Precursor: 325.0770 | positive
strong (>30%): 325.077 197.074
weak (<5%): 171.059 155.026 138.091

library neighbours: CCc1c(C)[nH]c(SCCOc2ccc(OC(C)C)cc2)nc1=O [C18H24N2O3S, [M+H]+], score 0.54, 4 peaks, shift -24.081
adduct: [M+H]+
neutral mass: 324.0699
formula: C15H17ClN2O2S
groups: thioether; benzene ring; pyrimidine; aryl chloride
smiles: CCCc1cc(=O)nc(SCCOc2ccc(Cl)cc2)[nH]1
instrument: Orbitrap ID-X
collision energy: NCE 20
